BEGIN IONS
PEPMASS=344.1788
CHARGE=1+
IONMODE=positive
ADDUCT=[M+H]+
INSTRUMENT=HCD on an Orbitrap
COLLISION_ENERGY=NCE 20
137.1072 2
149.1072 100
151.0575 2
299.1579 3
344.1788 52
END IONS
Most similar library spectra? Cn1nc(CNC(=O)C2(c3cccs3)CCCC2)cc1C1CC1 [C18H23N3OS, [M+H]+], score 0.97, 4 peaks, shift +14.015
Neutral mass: 343.1718
Assigned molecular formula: C19H25N3OS
Give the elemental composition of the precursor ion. C19H26N3OS+
Major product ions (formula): 149.1072 C9H13N2+
Rings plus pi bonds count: 9
Connectivity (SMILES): Cn1nc(CNC(=O)C2(c3cccs3)CCCC2)c2c1CCCC2
